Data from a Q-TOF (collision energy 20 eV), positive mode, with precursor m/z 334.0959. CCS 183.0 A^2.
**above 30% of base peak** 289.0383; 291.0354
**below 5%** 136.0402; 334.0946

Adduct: [M+H]+
Formula: C16H16ClN3O3
Smiles: CCNC(=O)c1cc(Cl)ccc1NC(=O)c1ccn(C)c(=O)c1
Name: N-[4-chloro-2-(ethylcarbamoyl)phenyl]-1-methyl-2-oxo-1,2-dihydropyridine-4-carboxamide
